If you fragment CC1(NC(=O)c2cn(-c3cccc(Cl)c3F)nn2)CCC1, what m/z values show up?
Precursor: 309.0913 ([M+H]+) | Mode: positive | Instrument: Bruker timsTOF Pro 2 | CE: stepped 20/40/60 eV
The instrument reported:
# SMALL (≤ 5 %)
133.033, 111.049, 143.008, 122.041, 134.041, 107.030
# MEDIUM (5–30 %)
213.023, 168.002, 241.029 [C9H7ClFN4O+], 150.060, 140.991, 185.028, 108.037
# LARGE (> 30 %)
195.997, 135.048, 170.017
Ion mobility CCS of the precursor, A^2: 250.7
